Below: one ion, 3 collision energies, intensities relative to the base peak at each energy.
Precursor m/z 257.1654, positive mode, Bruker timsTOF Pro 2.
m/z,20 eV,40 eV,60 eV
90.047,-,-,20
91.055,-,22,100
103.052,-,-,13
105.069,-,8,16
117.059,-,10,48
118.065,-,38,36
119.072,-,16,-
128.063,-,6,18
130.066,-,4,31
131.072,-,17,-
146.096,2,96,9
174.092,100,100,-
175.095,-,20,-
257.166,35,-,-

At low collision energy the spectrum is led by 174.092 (C11H12NO+); at high energy, 91.055 (C7H7+) takes over.
Q: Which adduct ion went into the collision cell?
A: [M+H-H2O]+
Q: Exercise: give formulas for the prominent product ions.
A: 174.092 C11H12NO+, 146.096 C10H12N+, 131.072 C9H9N+, 130.066 C9H8N+, 128.063 C10H8+, 118.065 C8H8N+, 117.059 C8H7N+, 105.069 C8H9+
Q: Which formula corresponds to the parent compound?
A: C16H22N2O2
Q: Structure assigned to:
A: 1-[3-({[(1-hydroxycyclobutyl)methyl]amino}methyl)phenyl]pyrrolidin-2-one
Q: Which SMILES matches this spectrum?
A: O=C1CCCN1c1cccc(CNCC2(O)CCC2)c1
